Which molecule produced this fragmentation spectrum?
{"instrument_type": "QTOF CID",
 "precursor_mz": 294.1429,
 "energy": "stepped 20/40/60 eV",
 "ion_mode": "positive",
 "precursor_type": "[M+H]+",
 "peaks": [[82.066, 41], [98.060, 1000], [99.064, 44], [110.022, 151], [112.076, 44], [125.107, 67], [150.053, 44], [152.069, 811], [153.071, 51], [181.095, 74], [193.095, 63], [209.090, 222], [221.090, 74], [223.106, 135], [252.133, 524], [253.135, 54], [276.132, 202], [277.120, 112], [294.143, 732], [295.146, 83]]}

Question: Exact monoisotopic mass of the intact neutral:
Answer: 293.1351
Question: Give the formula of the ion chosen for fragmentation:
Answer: C12H19F3N3O2+
Question: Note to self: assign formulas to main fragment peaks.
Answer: 276.132 C12H17F3N3O+; 252.133 C10H17F3N3O+; 223.106 C9H14F3N2O+; 221.090 C9H12F3N2O+; 209.090 C8H12F3N2O+; 152.069 C6H9F3N+; 110.022 C3H3F3N+; 98.060 C5H8NO+
Question: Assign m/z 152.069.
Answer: C6H9F3N+
Question: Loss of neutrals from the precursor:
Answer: H2O (water) to 276.132
Question: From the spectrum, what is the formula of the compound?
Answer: C12H18F3N3O2
Question: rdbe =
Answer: 4
Question: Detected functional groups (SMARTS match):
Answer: lactam; tertiary amine; trifluoromethyl
Question: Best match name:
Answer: 1-[2-oxo-1-(2,2,2-trifluoroethyl)piperidin-3-yl]-1,4-diazepan-5-one
Question: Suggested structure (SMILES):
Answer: N1CCN(C2CCCN(CC(F)(F)F)C2=O)CCC1=O
